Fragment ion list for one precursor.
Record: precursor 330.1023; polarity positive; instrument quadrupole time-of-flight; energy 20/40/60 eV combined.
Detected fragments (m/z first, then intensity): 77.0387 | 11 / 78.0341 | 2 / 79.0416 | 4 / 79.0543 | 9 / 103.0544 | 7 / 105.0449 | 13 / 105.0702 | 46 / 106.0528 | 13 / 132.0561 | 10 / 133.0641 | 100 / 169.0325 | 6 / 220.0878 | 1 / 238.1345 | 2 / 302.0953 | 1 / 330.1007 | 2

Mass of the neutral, [M+H]+ basis: 330.1023 - 1.0073 = 329.0950 Da
There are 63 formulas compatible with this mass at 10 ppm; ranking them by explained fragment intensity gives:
C15H15N5O2S +1.1 ppm, 100%
C13H17FN3O4P +2.9 ppm, 100%
C13H9F2N9 +0.4 ppm, 99%
C12H13F2N5O4 +4.4 ppm, 99%
C12H14ClF2N7 -5.2 ppm, 99%
Result: C15H15N5O2S (+1.1 ppm, RDBE 11). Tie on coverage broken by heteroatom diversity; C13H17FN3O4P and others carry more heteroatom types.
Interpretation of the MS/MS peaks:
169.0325 C8H9O2S+, loss of C7H7N5
105.0702 C8H9+, loss of C7H7N5O2S
103.0544 C8H7+, loss of C7H9N5O2S
79.0543 C6H7+, loss of C9H9N5O2S
77.0387 C6H5+, loss of C9H11N5O2S; phenyl
Give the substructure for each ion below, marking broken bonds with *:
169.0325 *S(=O)(=O)c1cc(C)ccc1C
105.0702 *c1cc(C)ccc1C
103.0544 *c1cc(C)ccc1C
79.0543 *c1ccccc1*
Note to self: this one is Cc1ccc(C)c(S(=O)(=O)Nc2ccccc2-n2cnnn2)c1, C15H15N5O2S.
